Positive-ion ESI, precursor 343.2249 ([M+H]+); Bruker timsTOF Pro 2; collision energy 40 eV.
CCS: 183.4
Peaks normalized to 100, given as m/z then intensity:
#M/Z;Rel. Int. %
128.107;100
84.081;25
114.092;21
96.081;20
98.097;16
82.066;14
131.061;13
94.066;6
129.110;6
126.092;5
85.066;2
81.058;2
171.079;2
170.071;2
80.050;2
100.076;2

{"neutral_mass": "342.2168", "formula": "C18H26N6O", "rdbe": "9", "smiles": "COC1CC(CN2CCCC2)N(Cc2nnnn2-c2ccccc2)C1"}
